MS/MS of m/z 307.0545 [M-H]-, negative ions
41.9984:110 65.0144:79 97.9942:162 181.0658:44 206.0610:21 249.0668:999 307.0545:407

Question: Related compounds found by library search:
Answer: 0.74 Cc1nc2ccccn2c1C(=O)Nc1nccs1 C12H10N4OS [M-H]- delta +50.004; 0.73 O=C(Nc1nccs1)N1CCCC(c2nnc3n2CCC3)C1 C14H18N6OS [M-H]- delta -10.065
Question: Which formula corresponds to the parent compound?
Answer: C17H12N2O2S
Question: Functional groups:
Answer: amide, ketone, benzene ring, thiazole
Question: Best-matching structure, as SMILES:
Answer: c1(C(=O)Nc2nccs2)ccc(C(=O)c2ccccc2)cc1
Question: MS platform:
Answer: Orbitrap ID-X, MSn scans merged into one pseudo-MS2
Question: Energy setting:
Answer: NCE 20/40/45/60 merged
